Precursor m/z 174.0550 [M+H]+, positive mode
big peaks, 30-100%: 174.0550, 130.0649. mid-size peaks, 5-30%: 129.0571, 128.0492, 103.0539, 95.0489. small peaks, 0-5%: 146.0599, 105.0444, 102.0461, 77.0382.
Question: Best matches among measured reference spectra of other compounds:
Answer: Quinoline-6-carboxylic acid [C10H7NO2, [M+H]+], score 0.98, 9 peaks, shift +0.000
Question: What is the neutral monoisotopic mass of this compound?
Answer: 173.0477
Question: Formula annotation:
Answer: C10H7NO2
Question: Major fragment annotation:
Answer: 130.0649 C9H8N+; 129.0571 C9H7N+; 128.0492 C9H6N+
Question: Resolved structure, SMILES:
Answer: O=C(O)c1cccc2ncccc12
Question: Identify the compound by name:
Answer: Quinoline-5-carboxylic acid
Question: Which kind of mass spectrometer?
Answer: Orbitrap ID-X
Question: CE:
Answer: merged NCE 20/45/60
